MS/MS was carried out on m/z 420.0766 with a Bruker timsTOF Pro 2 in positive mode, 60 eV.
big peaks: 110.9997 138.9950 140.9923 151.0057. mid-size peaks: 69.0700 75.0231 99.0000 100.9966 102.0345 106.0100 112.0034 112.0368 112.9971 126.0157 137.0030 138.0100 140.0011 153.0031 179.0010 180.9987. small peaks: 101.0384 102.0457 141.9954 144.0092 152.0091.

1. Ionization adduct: [M+H]+
2. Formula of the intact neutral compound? C17H17ClF3N3O2S
3. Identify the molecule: 2-{[5-(2-chlorophenyl)-1,3,4-oxadiazol-2-yl]sulfanyl}-N-(1-cyclopropylethyl)-N-(2,2,2-trifluoroethyl)acetamide
4. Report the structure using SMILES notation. CC(C1CC1)N(CC(F)(F)F)C(=O)CSc1nnc(-c2ccccc2Cl)o1
